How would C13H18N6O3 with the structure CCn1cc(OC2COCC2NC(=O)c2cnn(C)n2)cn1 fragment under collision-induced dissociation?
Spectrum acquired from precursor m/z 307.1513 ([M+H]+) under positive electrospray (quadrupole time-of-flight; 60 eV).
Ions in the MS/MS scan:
(80.0499 | 3) "C5H6N+"
(83.0245 | 27) "C3H3N2O+"
(85.0398 | 4) "C3H5N2O+"
(97.0401 | 6) "C4H5N2O+"
(110.0353 | 100) "C4H4N3O+"
(113.0716 | 3) "C5H9N2O+"
Ion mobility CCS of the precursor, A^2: 172.0
